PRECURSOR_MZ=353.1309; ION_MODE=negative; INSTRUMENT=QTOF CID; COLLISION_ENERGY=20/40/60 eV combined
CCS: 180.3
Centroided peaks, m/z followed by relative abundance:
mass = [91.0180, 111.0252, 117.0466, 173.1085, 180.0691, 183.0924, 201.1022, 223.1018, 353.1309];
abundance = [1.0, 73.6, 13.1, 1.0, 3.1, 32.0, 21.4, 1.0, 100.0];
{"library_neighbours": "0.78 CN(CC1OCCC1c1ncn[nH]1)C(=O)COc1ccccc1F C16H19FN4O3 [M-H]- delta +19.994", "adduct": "[M-H]-", "formula": "C20H19FN2O3", "fragments": "201.1022 C12H13N2O-; 183.0924 C12H11N2-; 180.0691 C12H8N2-; 111.0252 C6H4FO-", "smiles": "O=C(COc1ccccc1F)N1c2ccccc2NC(=O)C12CCCC2"}
